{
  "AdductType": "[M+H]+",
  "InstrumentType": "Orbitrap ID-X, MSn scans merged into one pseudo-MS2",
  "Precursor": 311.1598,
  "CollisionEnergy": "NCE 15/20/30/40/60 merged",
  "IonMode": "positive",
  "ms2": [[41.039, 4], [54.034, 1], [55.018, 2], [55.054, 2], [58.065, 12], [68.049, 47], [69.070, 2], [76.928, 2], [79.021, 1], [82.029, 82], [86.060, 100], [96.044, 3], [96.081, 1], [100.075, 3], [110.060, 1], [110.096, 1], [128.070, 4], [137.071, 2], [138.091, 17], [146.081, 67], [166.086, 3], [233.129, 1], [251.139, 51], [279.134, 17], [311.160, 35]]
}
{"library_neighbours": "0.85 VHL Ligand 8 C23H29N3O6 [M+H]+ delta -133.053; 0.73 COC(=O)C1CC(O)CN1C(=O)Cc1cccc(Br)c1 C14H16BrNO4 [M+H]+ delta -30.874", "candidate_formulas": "C13H24F2N2O2S (-0.4 ppm), C18H27ClS (+1.0 ppm), C15H22N2O5 (-1.1 ppm), C11H18F4N6 (-1.2 ppm), C10H23ClN6O3 (+1.6 ppm); 14 CHNOPSFCl formulas within 5 ppm", "formula": "C15H22N2O5", "fragments": "251.139 C13H19N2O3+; 146.081 C6H12NO3+; 86.060 C4H8NO+; 82.029 C4H4NO+; 68.049 C4H6N+", "groups": "ester, amide, alcohol, methoxy, pyrrolidine", "smiles": "COC(=O)C1CC(O)CN1C(=O)C(c1cc(C)no1)C(C)C"}
